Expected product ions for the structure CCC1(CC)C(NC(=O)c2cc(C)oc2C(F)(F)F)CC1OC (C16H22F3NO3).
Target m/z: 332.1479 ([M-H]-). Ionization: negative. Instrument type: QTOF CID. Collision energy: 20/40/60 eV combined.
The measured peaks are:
89.0025 (6.1) <C6HO->
109.0099 (19.5) <C6H2FO->
129.0143 (8.5)
149.0225 (100.0) <C6H4F3O->
332.1483 (22.6) <C16H21F3NO3->
